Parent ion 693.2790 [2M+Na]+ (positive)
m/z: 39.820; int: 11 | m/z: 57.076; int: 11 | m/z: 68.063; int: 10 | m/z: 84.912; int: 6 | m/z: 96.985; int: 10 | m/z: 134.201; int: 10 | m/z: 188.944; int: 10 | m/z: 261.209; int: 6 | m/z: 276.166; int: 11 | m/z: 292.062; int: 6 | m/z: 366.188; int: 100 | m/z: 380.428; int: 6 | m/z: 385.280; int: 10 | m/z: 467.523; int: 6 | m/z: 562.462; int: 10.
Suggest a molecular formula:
C17H19F2N3O2
Structure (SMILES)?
Cc1cc(C2CCCN(C(=O)COc3ccc(F)c(F)c3)C2)[nH]n1
MS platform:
Bruker timsTOF Pro 2
Collision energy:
60 eV
Collision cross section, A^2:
229.0
